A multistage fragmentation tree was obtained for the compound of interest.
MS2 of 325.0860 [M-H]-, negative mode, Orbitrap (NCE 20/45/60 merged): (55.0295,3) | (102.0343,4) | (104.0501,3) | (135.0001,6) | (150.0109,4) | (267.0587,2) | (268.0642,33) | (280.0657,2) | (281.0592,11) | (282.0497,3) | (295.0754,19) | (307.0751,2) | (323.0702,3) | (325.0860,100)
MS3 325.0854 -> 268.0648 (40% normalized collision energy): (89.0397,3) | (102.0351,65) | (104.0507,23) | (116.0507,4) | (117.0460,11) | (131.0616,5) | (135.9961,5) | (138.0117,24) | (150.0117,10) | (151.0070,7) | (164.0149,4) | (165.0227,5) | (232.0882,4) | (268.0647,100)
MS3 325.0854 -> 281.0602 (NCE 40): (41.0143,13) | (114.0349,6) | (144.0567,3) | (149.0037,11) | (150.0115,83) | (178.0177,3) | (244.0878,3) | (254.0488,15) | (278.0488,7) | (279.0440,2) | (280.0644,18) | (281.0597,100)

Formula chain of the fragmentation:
C17H14ClN4O- -(C2H3NO)-> C15H11ClN3-
C17H14ClN4O- -(C2H4O)-> C15H10ClN4-
formula	C17H15ClN4O
smiles	OCCNc1nc(-c2ccccc2)nnc1-c1ccc(Cl)cc1
